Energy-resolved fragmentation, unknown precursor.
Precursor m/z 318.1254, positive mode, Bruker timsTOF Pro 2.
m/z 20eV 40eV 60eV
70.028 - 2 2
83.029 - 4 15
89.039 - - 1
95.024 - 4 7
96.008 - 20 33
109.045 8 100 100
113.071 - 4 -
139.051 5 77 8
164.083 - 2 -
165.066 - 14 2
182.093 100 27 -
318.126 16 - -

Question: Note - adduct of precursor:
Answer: [M+H]+
Question: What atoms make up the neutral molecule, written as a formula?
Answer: C16H16FN3O3
Question: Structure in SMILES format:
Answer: O=C(Cc1ccccc1F)N1CCN(C(=O)c2ccon2)CC1
Question: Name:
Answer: 2-(2-fluorophenyl)-1-[4-(1,2-oxazole-3-carbonyl)piperazin-1-yl]ethan-1-one
